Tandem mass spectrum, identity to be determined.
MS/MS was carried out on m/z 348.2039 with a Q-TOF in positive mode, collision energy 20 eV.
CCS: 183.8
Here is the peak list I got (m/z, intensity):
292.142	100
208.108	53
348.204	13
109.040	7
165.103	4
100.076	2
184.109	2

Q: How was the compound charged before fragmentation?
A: [M+H]+
Q: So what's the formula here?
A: C17H25N5O3
Q: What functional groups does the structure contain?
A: amide; methoxy; pyrrolidine; pyrazole
Q: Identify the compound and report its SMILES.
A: COC1CC(c2nc(C)no2)N(C(=O)c2cc(C)n(C(C)(C)C)n2)C1
